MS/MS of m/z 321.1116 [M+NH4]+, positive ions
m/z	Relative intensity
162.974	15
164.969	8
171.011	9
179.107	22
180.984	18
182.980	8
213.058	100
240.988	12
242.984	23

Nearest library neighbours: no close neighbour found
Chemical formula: C12H17NO6S
Main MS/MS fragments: 213.058 C10H13O3S+; 171.011 C7H7O3S+
Suggested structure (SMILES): Cc1cc(S(=O)(=O)NOCC(=O)O)ccc1OC(C)C
Instrument: Orbitrap ID-X
Collision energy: NCE 15
